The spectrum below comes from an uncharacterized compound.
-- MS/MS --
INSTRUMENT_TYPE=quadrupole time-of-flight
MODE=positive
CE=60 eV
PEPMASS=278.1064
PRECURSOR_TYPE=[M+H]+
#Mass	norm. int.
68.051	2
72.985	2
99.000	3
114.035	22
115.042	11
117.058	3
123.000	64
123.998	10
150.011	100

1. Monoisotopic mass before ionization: 277.0982
2. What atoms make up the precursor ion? C14H17ClN3O+
3. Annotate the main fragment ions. 150.011 C8H5ClN+, 123.000 C7H4Cl+, 117.058 C8H7N+, 115.042 C8H5N+, 114.035 C8H4N+
4. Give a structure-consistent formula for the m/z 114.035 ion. C8H4N+
5. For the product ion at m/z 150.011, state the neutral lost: C6H12N2O
6. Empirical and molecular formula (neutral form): C14H16ClN3O
7. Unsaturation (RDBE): 8
8. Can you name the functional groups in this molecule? amide, tertiary amine, nitrile, benzene ring, pyrrolidine, aryl chloride
9. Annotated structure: N#Cc1cc(Cl)ccc1CN1CCC(CC(N)=O)C1
